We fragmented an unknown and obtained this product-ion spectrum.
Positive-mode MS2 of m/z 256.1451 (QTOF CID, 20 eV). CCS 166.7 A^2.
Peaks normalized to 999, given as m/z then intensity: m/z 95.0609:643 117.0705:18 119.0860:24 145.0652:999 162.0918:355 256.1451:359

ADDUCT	[M+H]+
PRECURSOR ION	C15H18N3O+
FRAGMENTS	162.0918 C10H12NO+; 145.0652 C10H9O+; 95.0609 C5H7N2+
FORMULA	C15H17N3O
SMILES	CC(NC(=O)c1ccc2c(c1)CCC2)c1ncc[nH]1
NAME	N-[1-(1H-imidazol-2-yl)ethyl]-2,3-dihydro-1H-indene-5-carboxamide
